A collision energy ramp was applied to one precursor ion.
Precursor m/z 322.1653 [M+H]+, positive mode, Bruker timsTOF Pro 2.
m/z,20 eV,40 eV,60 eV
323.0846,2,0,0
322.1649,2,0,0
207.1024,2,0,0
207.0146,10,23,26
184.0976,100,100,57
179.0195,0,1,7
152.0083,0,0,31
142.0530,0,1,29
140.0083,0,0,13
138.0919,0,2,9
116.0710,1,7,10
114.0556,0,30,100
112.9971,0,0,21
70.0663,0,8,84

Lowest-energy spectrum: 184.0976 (C9H14NO3+) on top. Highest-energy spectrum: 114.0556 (C5H8NO2+) on top.
Top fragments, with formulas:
184.0976 C9H14NO3+, 114.0556 C5H8NO2+, 70.0663 C4H8N+
Which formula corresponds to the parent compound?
C17H23NO5
Which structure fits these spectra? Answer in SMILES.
C1CCC(C(=O)O)N1C(=O)CCCOc1ccccc1OCC
